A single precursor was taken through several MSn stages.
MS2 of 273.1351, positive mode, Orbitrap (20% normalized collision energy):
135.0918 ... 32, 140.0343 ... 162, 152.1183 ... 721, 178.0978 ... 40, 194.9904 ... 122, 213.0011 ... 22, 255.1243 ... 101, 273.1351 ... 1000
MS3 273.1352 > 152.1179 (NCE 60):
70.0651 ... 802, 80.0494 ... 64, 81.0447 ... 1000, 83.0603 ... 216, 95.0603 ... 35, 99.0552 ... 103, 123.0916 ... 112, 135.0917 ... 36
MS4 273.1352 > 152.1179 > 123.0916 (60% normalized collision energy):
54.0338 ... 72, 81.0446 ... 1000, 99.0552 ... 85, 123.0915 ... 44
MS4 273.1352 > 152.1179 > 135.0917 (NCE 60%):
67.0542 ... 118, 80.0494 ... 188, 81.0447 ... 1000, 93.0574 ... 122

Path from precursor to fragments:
C14H17N4O2+ -(C6H3NO2)-> C8H14N3+ -(CH3N)-> C7H11N2+
C14H17N4O2+ -(C6H3NO2)-> C8H14N3+ -(H3N)-> C8H11N2+
1. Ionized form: [M+H]+
2. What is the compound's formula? C14H16N4O2
3. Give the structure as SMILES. O=C(c1ccc[nH]c1=O)N1CCCC(c2ccn[nH]2)C1
